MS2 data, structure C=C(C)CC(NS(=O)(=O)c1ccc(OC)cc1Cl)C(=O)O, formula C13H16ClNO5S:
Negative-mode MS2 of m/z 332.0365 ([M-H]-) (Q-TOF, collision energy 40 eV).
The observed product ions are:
219.9849 100
141.0001 48
204.9661 48
98.9317 9
168.9839 9
77.9662 8
184.0064 7
138.0319 5
122.0361 4
187.0068 4
123.0081 4
123.0436 2
108.0235 2
Collision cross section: 172.5
